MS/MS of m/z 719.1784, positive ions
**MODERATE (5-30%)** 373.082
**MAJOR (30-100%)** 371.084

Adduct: [2M+Na]+
Formula: C17H17FN2O3S
Instrument: Bruker timsTOF Pro 2
Collision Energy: 20/40/60 eV combined
Ccs: 259.5
